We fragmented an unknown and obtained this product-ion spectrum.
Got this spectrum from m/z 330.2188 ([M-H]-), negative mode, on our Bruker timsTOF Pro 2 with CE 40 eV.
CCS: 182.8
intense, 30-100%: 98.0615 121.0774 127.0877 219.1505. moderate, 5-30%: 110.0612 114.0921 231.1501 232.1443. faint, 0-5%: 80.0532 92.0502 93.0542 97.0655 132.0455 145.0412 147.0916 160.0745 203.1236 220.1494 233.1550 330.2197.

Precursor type [M-H]-; M(neutral) = 330.2188 + 1.0073 = 331.2261 Da.
12 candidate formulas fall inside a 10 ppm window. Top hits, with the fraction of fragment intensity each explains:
C19H29N3O2 +0.3 ppm, 96%
C16H30FN3O3 -3.2 ppm, 66%
C12H26FN9O +5.0 ppm, 96%
C16H33N3O2S -9.9 ppm, 68%
Tied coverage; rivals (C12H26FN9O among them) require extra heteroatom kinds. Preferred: C19H29N3O2, +0.3 ppm, RDBE 7.
MS2 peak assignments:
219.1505 C13H19N2O-, loss of C6H9NO
127.0877 C6H11N2O-, loss of C13H17NO
121.0774 C7H9N2-, loss of C12H19NO2
110.0612 C6H8NO-, loss of C13H20N2O
98.0615 C5H8NO-, loss of C14H20N2O
These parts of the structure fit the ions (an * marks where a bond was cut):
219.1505 *c1ccccc1CN1CCCC(C(N)=O)C1
127.0877 *N1CCCC(C(N)=O)C1
110.0612 *C(=O)C1CCCN(*)C1
Annotation: CC(C)CCC(=O)Nc1ccccc1CN1CCCC(C(N)=O)C1, C19H29N3O2
